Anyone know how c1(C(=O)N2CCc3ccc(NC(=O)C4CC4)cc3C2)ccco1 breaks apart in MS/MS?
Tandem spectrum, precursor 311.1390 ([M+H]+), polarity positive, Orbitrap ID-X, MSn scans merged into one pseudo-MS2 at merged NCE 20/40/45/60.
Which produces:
{"masses": [69.033, 93.057, 95.013, 103.054, 120.081, 132.081, 175.087, 311.138],
 "heights": [69, 68, 984, 75, 288, 111, 108, 999],
 "label": ["C4H5O+", "C6H7N+", "C5H3O2+", "C8H7+", "C8H10N+", "C9H10N+", "C10H11N2O+", "C18H19N2O3+"]}
